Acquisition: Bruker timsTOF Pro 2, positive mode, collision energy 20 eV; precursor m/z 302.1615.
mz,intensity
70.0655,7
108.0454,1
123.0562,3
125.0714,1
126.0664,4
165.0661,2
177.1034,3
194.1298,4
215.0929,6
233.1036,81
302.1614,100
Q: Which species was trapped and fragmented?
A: [M+H]+
Q: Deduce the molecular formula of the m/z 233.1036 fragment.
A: C11H13N4O2+
Q: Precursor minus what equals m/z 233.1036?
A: C4H7N
Q: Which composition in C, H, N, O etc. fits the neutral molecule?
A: C15H19N5O2
Q: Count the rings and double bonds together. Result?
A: 9
Q: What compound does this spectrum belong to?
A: 2-(1H-pyrazol-1-yl)-N-({3-[(3S)-pyrrolidin-3-yloxy]pyridin-4-yl}methyl)acetamide
Q: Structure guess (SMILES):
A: O=C(Cn1cccn1)NCc1ccncc1OC1CCNC1
